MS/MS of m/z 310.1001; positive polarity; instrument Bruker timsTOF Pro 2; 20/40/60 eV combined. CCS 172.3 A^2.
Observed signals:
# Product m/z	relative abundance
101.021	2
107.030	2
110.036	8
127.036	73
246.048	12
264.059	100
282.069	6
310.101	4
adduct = [M+H]+
formula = C14H13F2N3O3
groups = ester; amide; benzene ring; pyrazole; aryl fluoride
smiles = CCOC(=O)c1cc(NC(=O)Cc2ccc(F)c(F)c2)[nH]n1
